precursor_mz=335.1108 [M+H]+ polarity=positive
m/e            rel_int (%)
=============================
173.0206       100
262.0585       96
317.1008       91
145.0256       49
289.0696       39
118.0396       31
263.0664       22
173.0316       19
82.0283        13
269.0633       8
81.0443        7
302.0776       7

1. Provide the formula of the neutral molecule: C16H13F3N4O
2. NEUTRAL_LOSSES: H2O (water) to 317.1008
3. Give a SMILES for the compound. CCc1nc2c(NC(=O)c3ccc(C(F)(F)F)cc3)cccn2n1
4. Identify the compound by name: N-{2-ETHYL-[1,2,4]TRIAZOLO[1,5-A]PYRIDIN-8-YL}-4-(TRIFLUOROMETHYL)BENZAMIDE
5. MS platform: Orbitrap ID-X
6. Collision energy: 60% (normalized)
